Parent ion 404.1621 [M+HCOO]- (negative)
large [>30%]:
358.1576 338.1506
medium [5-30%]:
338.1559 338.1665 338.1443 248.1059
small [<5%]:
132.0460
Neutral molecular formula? C19H22FN3O3
Can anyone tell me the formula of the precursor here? C20H23FN3O5-
What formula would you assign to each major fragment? 358.1576 C19H21FN3O3-; 338.1506 C19H20N3O3-
Inferred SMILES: O=C(Cc1ccccc1F)NCC1CC(c2nc(C3CC3)no2)CC1O
Which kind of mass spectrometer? Bruker timsTOF Pro 2
Energy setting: 20 eV
Collision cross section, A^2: 202.9
